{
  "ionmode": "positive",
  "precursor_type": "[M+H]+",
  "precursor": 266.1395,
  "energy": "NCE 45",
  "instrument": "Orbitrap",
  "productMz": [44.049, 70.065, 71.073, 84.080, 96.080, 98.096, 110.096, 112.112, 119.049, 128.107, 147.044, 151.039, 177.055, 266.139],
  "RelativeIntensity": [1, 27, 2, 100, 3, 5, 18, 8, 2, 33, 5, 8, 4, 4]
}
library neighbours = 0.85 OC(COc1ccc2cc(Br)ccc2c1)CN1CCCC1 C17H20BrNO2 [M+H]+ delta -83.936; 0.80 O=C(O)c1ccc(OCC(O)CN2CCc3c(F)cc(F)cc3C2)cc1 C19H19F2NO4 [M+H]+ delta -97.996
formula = C14H19NO4
diagnostic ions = 70.065 = pyrrolinium (proline/pyrrolidine immonium)
rdbe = 6
smiles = OC(COc1ccc2c(c1)OCO2)CN1CCCC1
